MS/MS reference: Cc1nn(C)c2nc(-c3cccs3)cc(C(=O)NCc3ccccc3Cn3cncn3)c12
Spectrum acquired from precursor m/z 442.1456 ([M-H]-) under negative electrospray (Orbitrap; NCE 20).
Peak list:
41.998|5.3[CNO-]  68.025|100.0[C2H2N3-]  228.059|8.1[C12H10N3S-]  271.065|14.5[C13H11N4OS-]  442.145|51.4[C23H20N7OS-]
